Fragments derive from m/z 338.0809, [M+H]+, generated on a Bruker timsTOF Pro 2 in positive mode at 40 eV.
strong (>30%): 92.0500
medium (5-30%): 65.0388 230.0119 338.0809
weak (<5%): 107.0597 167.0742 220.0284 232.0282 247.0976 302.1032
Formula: C17H12ClN5O
Smiles: O=c1c2cnn(-c3cccc(Cl)c3)c2ncn1Cc1ccccn1
